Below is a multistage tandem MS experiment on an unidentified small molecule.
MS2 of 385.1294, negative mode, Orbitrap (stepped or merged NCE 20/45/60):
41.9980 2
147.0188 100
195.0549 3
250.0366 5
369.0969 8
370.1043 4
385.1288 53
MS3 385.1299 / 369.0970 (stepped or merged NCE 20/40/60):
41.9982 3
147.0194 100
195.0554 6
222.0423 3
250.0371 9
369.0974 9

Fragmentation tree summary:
C22H17N4O3-, minus CH4 gives C21H13N4O3-
ADDUCT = [M-H]-
FORMULA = C22H18N4O3
SMILES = c1cc(NC(=O)c2cccc(N3C(=O)c4cccnc4C3=O)c2)ccc1N(C)C
NAME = N-[4-(dimethylamino)phenyl]-3-(5,7-dioxo-5,7-dihydro-6H-pyrrolo[3,4-b]pyridin-6-yl)benzamide
